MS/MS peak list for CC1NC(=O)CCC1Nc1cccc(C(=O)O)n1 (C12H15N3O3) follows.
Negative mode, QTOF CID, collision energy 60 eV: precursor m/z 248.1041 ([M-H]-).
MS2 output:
{"x": [131.0604,131.0248,117.0461,93.0458,91.0300,66.0356], "int": [3,2,6,100,14,4]}
